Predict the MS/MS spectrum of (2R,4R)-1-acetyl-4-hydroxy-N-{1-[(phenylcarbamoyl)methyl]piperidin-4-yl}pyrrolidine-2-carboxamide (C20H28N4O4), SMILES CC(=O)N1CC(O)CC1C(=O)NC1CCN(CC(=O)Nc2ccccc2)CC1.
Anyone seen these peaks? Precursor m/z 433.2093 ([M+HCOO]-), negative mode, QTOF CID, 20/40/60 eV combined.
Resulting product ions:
387.2049(100) (C20H27N4O4-),345.1916(21) (C18H25N4O3-),327.1765(16),346.1977(14),387.2145(14),346.1890(13)
